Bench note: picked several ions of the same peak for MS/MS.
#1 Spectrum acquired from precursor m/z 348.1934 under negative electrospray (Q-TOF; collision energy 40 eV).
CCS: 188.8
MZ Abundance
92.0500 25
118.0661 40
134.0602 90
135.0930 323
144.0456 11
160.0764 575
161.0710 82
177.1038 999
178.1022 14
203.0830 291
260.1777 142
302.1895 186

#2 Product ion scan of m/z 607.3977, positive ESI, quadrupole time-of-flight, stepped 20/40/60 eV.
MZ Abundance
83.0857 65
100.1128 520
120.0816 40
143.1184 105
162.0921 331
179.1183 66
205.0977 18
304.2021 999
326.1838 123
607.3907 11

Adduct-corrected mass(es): 303.1952 from 348.1934 as [M+HCOO]-; 303.1952 from 607.3977 as [2M+H]+.
Q: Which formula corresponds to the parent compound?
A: C17H25N3O2
Q: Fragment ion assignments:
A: from the [2M+H]+ precursor, 304.2021 C17H26N3O2+; 179.1183 C10H15N2O+; 162.0921 C10H12NO+; 143.1184 C7H15N2O+; 100.1128 C6H14N+
Q: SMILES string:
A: CC(=O)Nc1cccc(C(C)NC(=O)NC2CCCCC2)c1
